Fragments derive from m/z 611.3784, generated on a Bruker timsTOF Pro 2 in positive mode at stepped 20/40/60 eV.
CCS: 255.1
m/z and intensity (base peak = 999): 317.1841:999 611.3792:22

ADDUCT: [2M+Na]+
NEUTRAL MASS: 294.1943
FORMULA: C16H26N2O3
FRAGMENTS: 317.1841 C16H26N2NaO3+
